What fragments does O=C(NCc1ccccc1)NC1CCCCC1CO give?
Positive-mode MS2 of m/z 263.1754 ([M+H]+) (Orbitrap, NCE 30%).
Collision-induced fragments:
large (over 30%): 95.085 / 130.122
medium (5 to 30%): 91.054
small (up to 5%): 108.080 / 112.112 / 151.086
